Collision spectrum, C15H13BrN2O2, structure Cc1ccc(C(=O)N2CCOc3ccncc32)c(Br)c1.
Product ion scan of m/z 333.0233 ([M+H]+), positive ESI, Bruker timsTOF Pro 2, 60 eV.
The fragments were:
+++ (over 30%): 89.0387 [C7H5+]; 90.0467 [C7H6+]; 168.9658 [C7H6Br+]; 196.9604 [C8H6BrO+]
++ (5 to 30%): 95.0365 [C5H5NO+]; 109.0533 [C6H7NO+]; 135.0559 [C7H7N2O+]; 137.0707 [C7H9N2O+]
+ (up to 5%): 80.0499 [C5H6N+]; 94.0291 [C5H4NO+]; 121.0403 [C6H5N2O+]
Collision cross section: 165.2
